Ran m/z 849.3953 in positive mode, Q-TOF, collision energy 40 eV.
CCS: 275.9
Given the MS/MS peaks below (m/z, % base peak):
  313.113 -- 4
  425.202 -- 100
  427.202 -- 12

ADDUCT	[2M+H]+
FORMULA	C23H28N4O2S
SMILES	CC(Sc1nc2nn(-c3ccccc3)c(=O)c-2c2n1CCCCC2)C1CCOCC1
